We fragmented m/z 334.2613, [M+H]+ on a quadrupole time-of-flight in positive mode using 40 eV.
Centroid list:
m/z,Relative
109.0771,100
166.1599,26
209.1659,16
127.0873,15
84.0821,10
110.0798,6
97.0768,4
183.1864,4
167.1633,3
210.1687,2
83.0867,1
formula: C18H31N5O
groups: tertiary amine; urea; pyrrolidine; pyrazole
smiles: Cc1c(CNC(=O)NCC2CCCN2C2CCCCC2)cnn1C
